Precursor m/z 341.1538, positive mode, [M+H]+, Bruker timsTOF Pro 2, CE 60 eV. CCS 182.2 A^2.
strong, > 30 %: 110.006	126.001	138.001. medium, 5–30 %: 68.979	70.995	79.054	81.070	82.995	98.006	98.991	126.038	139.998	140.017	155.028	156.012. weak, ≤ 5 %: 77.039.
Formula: C16H24N2O4S
Rdbe: 6
Name: 2-[(2-cyclooctyl-2-hydroxyacetamido)methyl]-5-methyl-1,3-thiazole-4-carboxylic acid
Smiles: Cc1sc(CNC(=O)C(O)C2CCCCCCC2)nc1C(=O)O
